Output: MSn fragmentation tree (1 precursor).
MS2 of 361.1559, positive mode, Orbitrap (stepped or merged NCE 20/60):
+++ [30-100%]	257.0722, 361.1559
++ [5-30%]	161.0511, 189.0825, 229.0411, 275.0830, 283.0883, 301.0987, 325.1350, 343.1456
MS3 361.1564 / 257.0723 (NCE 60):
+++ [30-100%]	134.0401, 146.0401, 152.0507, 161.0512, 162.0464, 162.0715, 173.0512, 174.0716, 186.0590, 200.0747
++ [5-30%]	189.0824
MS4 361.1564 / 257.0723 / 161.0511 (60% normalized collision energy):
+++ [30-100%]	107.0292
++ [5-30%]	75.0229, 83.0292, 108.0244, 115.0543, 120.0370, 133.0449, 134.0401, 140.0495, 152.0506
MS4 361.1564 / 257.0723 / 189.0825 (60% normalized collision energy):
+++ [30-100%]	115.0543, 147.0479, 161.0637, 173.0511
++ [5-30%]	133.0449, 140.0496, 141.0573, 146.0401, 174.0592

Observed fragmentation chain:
C19H22FN2O4+, minus C5H12O2 gives C14H10FN2O2+
Which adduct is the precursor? [M+H]+. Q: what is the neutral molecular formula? C19H21FN2O4. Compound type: Quinoline carboxylic acids. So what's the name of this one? nadifloxacin. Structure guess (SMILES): CC1CCc2c(N3CCC(O)CC3)c(F)cc3c(=O)c(C(=O)O)cn1c23.
